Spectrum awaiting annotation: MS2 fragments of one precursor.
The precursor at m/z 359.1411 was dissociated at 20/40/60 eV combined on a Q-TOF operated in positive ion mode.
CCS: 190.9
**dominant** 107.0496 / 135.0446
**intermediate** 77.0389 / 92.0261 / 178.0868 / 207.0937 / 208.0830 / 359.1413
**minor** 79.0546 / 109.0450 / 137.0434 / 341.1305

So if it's [M+H]+, the molecule itself is 359.1411 - 1.0073 = 358.1338 Da.
Of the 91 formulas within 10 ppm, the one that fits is C19H19FN2O4 (+2.6 ppm, RDBE 11).
Can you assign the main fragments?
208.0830 C10H12N2O3+, loss of C9H8FO
207.0937 C11H12FN2O+, loss of C8H8O3
178.0868 C10H12NO2+, loss of C9H8FNO2
135.0446 C8H7O2+, loss of C11H13FN2O2; methylenedioxybenzyl or methoxybenzoyl
107.0496 C7H7O+, loss of C12H13FN2O3
92.0261 C6H4O+, loss of C13H16FN2O3
77.0389 C6H5+, loss of C13H15FN2O4; phenyl
Annotated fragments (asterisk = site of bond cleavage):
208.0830 *Oc1cccc(C(=O)NCCNC(*)=O)c1
178.0868 *CCNC(=O)c1cccc(OC)c1
135.0446 *C(=O)c1cccc(OC)c1
107.0496 *c1cccc(OC)c1
Answer: N-{2-[(5-fluoro-2,3-dihydro-1-benzofuran-2-yl)formamido]ethyl}-3-methoxybenzamide; C19H19FN2O4; Fc1ccc2c(c1)CC(C(=O)NCCNC(=O)c1cccc(OC)c1)O2
